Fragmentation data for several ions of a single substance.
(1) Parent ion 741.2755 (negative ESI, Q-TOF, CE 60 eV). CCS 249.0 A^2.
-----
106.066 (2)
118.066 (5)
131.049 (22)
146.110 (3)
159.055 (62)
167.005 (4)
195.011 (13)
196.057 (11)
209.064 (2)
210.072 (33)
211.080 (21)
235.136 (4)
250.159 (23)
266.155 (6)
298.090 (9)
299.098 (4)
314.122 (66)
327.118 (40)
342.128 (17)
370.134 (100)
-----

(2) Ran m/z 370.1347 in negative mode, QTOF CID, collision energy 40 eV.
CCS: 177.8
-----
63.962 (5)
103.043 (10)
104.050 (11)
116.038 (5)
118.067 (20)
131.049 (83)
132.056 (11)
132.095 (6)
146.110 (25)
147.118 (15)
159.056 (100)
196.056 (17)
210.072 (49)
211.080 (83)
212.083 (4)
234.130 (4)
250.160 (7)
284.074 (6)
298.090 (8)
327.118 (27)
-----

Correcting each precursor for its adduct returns 371.1414 from 741.2755 as [2M-H]-; 371.1420 from 370.1347 as [M-H]-.
- Assigned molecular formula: C18H21N5O2S
- Annotate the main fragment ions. from the [2M-H]- precursor, 370.134 C18H20N5O2S-; 211.080 C11H15O2S-
- SMILES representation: Cc1c(C)c(C)c(S(=O)(=O)Nc2cccc(-c3nnn[nH]3)c2)c(C)c1C
